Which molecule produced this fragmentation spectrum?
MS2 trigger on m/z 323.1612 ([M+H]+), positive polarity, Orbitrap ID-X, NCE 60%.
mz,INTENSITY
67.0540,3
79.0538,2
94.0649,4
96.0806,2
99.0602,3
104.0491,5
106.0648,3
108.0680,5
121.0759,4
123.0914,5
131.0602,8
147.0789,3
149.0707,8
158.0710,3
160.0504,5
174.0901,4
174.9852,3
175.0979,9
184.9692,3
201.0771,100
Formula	C17H18N6O
Smiles	CC(C)c1ncncc1C(=O)Nc1cccc(-c2nncn2C)c1
